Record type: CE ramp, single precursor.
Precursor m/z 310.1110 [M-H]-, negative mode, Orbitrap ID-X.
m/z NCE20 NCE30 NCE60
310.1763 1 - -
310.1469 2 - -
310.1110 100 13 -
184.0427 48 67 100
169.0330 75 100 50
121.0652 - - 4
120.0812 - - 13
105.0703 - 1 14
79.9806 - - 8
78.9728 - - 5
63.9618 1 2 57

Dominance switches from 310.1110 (C15H20NO4S-) to 184.0427 (C8H10NO2S-) across the collision energy range.
fragments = 184.0427 C8H10NO2S-, 169.0330 C8H9O2S-, 105.0703 C8H9-, 63.9618 O2S-
formula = C15H21NO4S
class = Benzene and substituted derivatives / Benzenesulfonamides
smiles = Cc1ccc(C)c(S(=O)(=O)NC2(C(=O)O)CCCCC2)c1
